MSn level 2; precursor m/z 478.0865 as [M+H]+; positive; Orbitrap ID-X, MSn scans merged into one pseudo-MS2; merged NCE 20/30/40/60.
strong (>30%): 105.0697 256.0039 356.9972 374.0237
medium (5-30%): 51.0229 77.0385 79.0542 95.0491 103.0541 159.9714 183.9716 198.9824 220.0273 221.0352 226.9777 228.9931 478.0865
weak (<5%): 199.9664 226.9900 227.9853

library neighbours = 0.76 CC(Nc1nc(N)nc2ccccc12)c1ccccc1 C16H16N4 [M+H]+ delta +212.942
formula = C21H21Cl2N5O2S
fragments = 374.0237 C13H14Cl2N5O2S+; 356.9972 C13H11Cl2N4O2S+; 105.0697 C8H9+; 79.0542 C6H7+; 77.0385 C6H5+
diagnostic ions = 77.0385 = phenyl
smiles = C(=O)(CSc1nnc(CC(=O)Nc2ccc(Cl)c(Cl)c2)n1C)NC(C)c1ccccc1
